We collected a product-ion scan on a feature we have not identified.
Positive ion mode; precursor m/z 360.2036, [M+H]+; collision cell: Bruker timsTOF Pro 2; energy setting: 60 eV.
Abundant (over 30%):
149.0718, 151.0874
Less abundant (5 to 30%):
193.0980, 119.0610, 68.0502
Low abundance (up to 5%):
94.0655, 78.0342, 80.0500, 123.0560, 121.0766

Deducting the [M+H]+ adduct from the precursor gives 360.2036 - 1.0073 = 359.1963 Da.
Candidates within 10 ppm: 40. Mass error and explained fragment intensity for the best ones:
C15H26FN5O4 -1.6 ppm, 100%
C18H25N5O3 +1.6 ppm, 100%
C16H30N3O4P -3.0 ppm, 100%
C13H26ClN9O +4.0 ppm, 100%
C12H26N9O2P +4.5 ppm, 100%
Fragment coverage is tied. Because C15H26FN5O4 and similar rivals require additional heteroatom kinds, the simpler C18H25N5O3 is chosen (+1.6 ppm; RDBE 9).
Main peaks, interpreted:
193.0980 C10H13N2O2+, loss of C8H13N3O
151.0874 C8H11N2O+, loss of C10H15N3O2
149.0718 C8H9N2O+, loss of C10H17N3O2
119.0610 C7H7N2+, loss of C11H19N3O3
Observed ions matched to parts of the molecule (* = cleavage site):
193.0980 *C(=O)c1nn(C)c2c1CC(C)OC2C
151.0874 *CCc1nc(C)cc(OC)n1
149.0718 *CCc1nc(C)cc(OC)n1
119.0610 *CCc1nc(*)cc(C)n1
Match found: C18H25N5O3 / COc1cc(C)nc(CCNC(=O)c2nn(C)c3c2CC(C)OC3C)n1
